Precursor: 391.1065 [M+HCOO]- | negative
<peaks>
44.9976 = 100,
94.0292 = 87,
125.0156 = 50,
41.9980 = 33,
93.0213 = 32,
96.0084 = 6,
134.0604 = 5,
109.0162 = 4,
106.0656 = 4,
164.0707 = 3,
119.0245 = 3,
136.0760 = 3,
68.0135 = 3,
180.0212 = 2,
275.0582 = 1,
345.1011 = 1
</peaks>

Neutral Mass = 346.1084
Candidate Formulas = C18H19ClN2O3 (-0.4 ppm), C9H12F6N8 (-1.8 ppm), C17H11FN8 (-2.2 ppm), C12H20ClN6O2P (+2.6 ppm); 42 CHNOPSFCl formulas within 5 ppm
Formula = C18H19ClN2O3
Diagnostic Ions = 41.9980 = cyanate
Groups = amide, benzene ring, pyridine, aryl chloride
Smiles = O=C(NCCc1ccc(Cl)cc1)c1ccnc(OC2CCOC2)c1
Name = N-[2-(4-chlorophenyl)ethyl]-2-(oxolan-3-yloxy)pyridine-4-carboxamide
Instrument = Orbitrap ID-X
Collision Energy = NCE 60
